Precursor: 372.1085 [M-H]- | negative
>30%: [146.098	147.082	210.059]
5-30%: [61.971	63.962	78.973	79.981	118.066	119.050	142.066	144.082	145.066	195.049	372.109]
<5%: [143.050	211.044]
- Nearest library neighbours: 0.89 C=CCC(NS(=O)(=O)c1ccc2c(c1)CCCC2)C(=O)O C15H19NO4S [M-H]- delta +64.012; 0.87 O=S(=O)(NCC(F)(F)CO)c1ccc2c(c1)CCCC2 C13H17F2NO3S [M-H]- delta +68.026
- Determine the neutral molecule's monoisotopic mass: 373.1159
- Formula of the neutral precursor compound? C17H21F2NO4S
- Candidate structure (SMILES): O=C(NS(=O)(=O)c1ccc2c(c1)CCCC2)C(F)(F)C1CCOCC1
- Instrument: Orbitrap ID-X, MSn scans merged into one pseudo-MS2
- Energy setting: stepped or merged NCE 20/40/60
